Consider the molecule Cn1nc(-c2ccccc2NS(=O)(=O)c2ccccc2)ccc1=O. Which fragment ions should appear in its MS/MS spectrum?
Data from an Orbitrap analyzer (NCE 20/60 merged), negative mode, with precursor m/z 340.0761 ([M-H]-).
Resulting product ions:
mzs = np.array([63.9621, 90.0346, 93.0342, 117.0455, 141.0012, 143.0611, 158.0720, 170.0608, 198.0669, 200.0826, 340.0759])
intensities = np.array([46, 36, 76, 31, 166, 22, 42, 290, 252, 103, 1000])
annotation = ["O2S-", "C6H4N-", "", "", "C6H5O2S-", "C9H7N2-", "C9H8N3-", "", "C11H8N3O-", "C11H10N3O-", "C17H14N3O3S-"]
